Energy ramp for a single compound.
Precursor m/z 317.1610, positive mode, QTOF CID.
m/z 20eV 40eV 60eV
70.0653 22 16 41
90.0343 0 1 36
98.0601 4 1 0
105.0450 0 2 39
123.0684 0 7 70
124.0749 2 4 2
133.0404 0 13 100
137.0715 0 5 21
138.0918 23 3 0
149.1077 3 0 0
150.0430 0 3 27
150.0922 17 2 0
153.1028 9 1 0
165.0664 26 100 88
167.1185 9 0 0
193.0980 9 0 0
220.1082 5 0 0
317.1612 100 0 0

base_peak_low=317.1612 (C16H21N4O3+); base_peak_high=133.0404 (C7H5N2O+)
- Precursor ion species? [M+H]+
- Molecular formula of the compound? C16H20N4O3
- Structural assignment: c1(OC)cc(CNC(=O)N2CCCC2c2cc(C)no2)ccn1
- Record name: N-[(2-methoxypyridin-4-yl)methyl]-2-(3-methyl-1,2-oxazol-5-yl)pyrrolidine-1-carboxamide
